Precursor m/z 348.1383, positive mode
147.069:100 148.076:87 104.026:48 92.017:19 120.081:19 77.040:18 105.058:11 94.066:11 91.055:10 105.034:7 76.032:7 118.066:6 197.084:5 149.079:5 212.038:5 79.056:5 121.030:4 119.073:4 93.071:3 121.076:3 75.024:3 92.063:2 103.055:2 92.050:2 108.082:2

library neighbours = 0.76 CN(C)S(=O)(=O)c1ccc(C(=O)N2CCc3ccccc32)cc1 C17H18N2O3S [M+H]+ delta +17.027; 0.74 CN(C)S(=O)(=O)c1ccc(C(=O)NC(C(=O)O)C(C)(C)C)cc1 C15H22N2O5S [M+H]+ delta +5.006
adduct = [M+H]+
neutral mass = 347.1304
candidate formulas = C12H24F3N3OS2 (-0.8 ppm), C17H21N3O3S (+1.9 ppm), C17H18FN3O4 (+8.3 ppm), C14H22F5NOS (-9.2 ppm), C16H20F3NO4 (-9.8 ppm); 71 CHNOPSFCl formulas within 10 ppm
formula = C17H21N3O3S
groups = amide, sulfonamide, benzene ring
smiles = CN(C)S(=O)(=O)c1ccc(C(=O)N2CCn3cccc3C2C)cc1
instrument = Bruker timsTOF Pro 2
collision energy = 60 eV
ccs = 187.7
